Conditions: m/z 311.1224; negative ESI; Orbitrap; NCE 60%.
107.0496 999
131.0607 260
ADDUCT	[M-H]-
FORMULA	C18H20N2OS
PRECURSOR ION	C18H19N2OS-
RDBE	10
SMILES	Cc1cccc(OCCCSCc2nc3ccccc3[nH]2)c1
